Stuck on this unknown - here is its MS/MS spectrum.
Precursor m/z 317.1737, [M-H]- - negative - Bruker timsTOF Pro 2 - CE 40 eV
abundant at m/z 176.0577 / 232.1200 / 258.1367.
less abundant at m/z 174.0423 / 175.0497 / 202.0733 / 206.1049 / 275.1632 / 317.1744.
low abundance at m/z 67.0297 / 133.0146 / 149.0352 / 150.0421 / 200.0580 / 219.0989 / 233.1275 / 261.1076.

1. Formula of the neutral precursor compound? C15H22N6O2
2. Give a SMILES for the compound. CC(=O)N1CCN(c2nc3c(cnn3C(C)(C)C)c(=O)[nH]2)CC1
3. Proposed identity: 6-(4-acetylpiperazin-1-yl)-1-tert-butyl-1H,4H,5H-pyrazolo[3,4-d]pyrimidin-4-one
